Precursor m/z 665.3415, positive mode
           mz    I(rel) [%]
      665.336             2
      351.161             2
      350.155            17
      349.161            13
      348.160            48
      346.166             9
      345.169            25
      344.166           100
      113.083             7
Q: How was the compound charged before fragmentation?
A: [2M+Na]+
Q: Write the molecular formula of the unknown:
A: C18H27NO2S
Q: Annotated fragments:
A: 344.166 C18H27NNaO2S+; 113.083 C6H11NO+
Q: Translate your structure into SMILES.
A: CC(C)(C)S(=O)Cc1cccc(NC(=O)C2CCCCC2)c1
Q: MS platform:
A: Bruker timsTOF Pro 2
Q: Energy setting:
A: 20 eV
Q: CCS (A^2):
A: 254.7
